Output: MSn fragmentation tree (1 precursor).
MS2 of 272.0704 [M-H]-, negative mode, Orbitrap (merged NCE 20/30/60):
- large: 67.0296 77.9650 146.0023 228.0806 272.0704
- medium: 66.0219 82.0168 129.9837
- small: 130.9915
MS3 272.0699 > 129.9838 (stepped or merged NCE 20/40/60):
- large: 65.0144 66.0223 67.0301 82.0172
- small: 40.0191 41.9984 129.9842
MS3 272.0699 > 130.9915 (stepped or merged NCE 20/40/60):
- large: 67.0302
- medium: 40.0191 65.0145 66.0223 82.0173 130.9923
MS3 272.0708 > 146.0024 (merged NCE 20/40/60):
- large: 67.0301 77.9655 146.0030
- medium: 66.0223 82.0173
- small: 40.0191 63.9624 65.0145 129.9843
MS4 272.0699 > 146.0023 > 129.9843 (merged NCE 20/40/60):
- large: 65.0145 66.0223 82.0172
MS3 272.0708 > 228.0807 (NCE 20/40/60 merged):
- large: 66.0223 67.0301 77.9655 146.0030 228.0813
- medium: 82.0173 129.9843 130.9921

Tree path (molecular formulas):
C10H14N3O4S- -(C7H12NO2)-> C3H2N2O2S-
C10H14N3O4S- -(C7H11NO2)-> C3H3N2O2S-
C10H14N3O4S- -(C7H10O2)-> C3H4N3O2S- -(H2N)-> C3H2N2O2S-
C10H14N3O4S- -(CO2)-> C9H14N3O2S-
FORMULA	C10H15N3O4S
SMILES	CCC1(C(=O)O)CCN(S(=O)(=O)c2cnc[nH]2)C1
NAME	3-ethyl-1-(1H-imidazole-4-sulfonyl)pyrrolidine-3-carboxylic acid
